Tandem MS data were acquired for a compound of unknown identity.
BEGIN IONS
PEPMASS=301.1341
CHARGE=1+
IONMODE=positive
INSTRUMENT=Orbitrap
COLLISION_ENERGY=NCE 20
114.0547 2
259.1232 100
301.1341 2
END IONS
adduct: [M+H]+
precursor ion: C20H17N2O+
fragments: 259.1232 C18H15N2+
neutral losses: C2H2O (ketene) to 259.1232
formula: C20H16N2O
rdbe: 14
name: GeA-69
smiles: CC(=O)Nc1ccccc1-c1cccc2c1[nH]c1ccccc12
